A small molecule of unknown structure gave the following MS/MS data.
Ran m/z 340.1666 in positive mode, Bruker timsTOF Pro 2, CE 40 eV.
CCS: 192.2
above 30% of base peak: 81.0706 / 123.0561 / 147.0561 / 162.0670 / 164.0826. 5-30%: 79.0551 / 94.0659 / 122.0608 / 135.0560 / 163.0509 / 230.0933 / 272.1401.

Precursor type [M+H]+; M(neutral) = 340.1666 - 1.0073 = 339.1593 Da.
The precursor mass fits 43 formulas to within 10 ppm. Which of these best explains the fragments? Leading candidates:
C12H21N9OS +1.0 ppm, 100%
C19H21N3O3 +3.0 ppm, 100%
C14H22ClN7O +5.6 ppm, 100%
C13H22N7O2P +6.1 ppm, 100%
Coverage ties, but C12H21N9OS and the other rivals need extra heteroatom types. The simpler C19H21N3O3 is right (+3.0 ppm; RDBE 11).
Reading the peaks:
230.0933 C12H12N3O2+, loss of C7H10O
164.0826 C8H10N3O+, loss of C11H12O2
162.0670 C8H8N3O+, loss of C11H14O2
147.0561 C8H7N2O+, loss of C11H15NO2
123.0561 C6H7N2O+, loss of C13H15NO2
81.0706 C6H9+, loss of C13H13N3O3
79.0551 C6H7+, loss of C13H15N3O3
Each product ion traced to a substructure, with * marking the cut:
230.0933 *Nc1ccc(OCc2noc(C3CC3)n2)cc1
123.0561 *Cc1noc(C2CC2)n1
81.0706 *C1CC=CCC1
79.0551 *C1CC=CCC1
The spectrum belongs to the C19H21N3O3 compound O=C(Nc1ccc(OCc2noc(C3CC3)n2)cc1)C1CC=CCC1.
The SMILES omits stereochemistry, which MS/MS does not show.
